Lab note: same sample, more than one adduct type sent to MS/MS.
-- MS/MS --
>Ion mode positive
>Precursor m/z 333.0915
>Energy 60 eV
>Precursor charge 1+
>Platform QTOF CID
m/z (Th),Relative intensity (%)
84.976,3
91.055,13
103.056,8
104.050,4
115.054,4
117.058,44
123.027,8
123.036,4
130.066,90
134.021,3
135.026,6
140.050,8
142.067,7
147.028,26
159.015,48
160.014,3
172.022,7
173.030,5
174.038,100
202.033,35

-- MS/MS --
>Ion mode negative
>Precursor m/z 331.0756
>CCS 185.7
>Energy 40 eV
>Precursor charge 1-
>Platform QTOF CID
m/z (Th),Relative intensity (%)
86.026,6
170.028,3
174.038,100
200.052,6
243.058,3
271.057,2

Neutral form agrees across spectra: 332.0842 from 333.0915 as [M+H]+, 332.0829 from 331.0756 as [M-H]-.
MolecularFormula:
C16H16N2O4S
Determine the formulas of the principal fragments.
from the [M-H]- precursor, 243.058 C13H11N2OS-, 174.038 C10H8NS-, 86.026 C3H4NO2-
Molecule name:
4-[2-(4-methylphenyl)-1,3-thiazole-4-carbonyl]morpholine-2-carboxylic acid
SMILES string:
Cc1ccc(-c2nc(C(=O)N3CCOC(C(=O)O)C3)cs2)cc1
